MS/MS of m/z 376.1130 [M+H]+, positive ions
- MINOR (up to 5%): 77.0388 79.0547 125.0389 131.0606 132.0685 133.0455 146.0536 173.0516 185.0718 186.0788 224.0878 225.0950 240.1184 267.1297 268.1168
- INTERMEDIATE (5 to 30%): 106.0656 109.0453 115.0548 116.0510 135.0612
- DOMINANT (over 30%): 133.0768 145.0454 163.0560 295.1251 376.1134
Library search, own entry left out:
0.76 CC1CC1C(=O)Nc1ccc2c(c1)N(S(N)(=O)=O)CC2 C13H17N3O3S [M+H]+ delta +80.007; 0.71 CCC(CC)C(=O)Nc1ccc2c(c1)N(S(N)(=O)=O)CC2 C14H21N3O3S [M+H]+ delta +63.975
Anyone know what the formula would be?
C18H18FN3O3S
Which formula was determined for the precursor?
C18H19FN3O3S+
Top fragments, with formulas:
295.1251 C18H16FN2O+, 163.0560 C10H8FO+, 145.0454 C10H6F+, 135.0612 C9H8F+, 106.0656 C7H8N+
Any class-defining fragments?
109.0453 = fluorobenzyl
Any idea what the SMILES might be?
NS(=O)(=O)N1CCc2ccc(NC(=O)C3CC3c3ccccc3F)cc21
MS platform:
Bruker timsTOF Pro 2
Which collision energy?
stepped 20/40/60 eV
CCS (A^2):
192.0
